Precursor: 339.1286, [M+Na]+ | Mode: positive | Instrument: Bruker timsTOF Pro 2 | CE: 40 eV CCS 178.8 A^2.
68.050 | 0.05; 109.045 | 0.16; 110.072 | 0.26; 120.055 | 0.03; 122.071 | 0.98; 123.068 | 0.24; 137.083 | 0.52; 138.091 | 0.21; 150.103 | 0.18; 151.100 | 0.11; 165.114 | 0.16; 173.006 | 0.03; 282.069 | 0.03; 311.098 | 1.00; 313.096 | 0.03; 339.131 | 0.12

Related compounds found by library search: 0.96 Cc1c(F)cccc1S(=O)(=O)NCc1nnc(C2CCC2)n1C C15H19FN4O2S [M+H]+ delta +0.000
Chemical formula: C15H19F3N2O2
Which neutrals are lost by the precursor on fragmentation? C2H4 (ethylene) to 311.098
How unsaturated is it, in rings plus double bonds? 6
functional_groups: amide, tertiary amine, benzene ring, piperazine, trifluoromethyl
What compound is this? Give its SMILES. CN1CCN(C(=O)CCc2ccccc2OC(F)(F)F)CC1
